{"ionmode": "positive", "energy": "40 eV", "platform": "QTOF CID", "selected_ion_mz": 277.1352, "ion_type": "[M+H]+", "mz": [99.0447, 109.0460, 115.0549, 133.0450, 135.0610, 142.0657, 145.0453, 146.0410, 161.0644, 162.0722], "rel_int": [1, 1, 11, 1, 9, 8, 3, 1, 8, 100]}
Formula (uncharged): C15H17FN2O2. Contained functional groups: amide; benzene ring; indole; aryl fluoride. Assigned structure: O=C(NCCc1c[nH]c2cc(F)ccc12)C1CCOC1.
